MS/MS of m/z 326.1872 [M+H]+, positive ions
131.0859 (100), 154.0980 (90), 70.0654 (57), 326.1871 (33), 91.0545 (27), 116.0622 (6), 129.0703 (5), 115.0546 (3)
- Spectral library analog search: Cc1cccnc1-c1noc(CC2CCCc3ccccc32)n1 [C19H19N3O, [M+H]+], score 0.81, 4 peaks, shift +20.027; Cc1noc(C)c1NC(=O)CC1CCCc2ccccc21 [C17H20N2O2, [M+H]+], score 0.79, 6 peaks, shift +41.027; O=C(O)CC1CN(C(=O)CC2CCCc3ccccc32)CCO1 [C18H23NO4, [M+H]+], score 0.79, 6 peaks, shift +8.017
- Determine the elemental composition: C19H23N3O2
- Note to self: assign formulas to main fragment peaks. 154.0980 C7H12N3O+; 131.0859 C10H11+; 129.0703 C10H9+; 116.0622 C9H8+; 91.0545 C7H7+; 70.0654 C4H8N+
- Informative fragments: 91.0545 = benzyl/tropylium; 70.0654 = pyrrolinium (proline/pyrrolidine immonium)
- SMILES: Cc1nc(C2CCCN2C(=O)CC2CCCc3ccccc32)no1
- Any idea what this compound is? 1-[2-(5-methyl-1,2,4-oxadiazol-3-yl)pyrrolidin-1-yl]-2-(1,2,3,4-tetrahydronaphthalen-1-yl)ethan-1-one
- Instrument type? Bruker timsTOF Pro 2
- Collision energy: 20/40/60 eV combined
- Collision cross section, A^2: 172.5
